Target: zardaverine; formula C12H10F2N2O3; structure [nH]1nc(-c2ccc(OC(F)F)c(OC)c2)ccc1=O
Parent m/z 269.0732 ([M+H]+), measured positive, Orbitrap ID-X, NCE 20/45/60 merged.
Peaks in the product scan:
m_z 269.0735 | i 100 | ion C12H11F2N2O3+
m_z 219.0768 | i 11 | ion C11H11N2O3+
m_z 217.0612 | i 5 | ion C11H9N2O3+
m_z 206.0489 | i 3 | ion C10H7FN2O2+
m_z 204.0532 | i 14 | ion C10H8N2O3+
m_z 203.0454 | i 7 | ion C10H7N2O3+
m_z 201.0661 | i 6 | ion C11H9N2O2+
m_z 188.0582 | i 31 | ion C10H8N2O2+
m_z 187.0504 | i 10 | ion C10H7N2O2+
m_z 186.0425 | i 7 | ion C10H6N2O2+
m_z 173.0710 | i 5 | ion C10H9N2O+
m_z 171.0554 | i 8 | ion C10H7N2O+
m_z 160.0632 | i 13 | ion C9H8N2O+
m_z 159.0553 | i 4 | ion C9H7N2O+
m_z 147.0555 | i 3
m_z 131.0604 | i 4
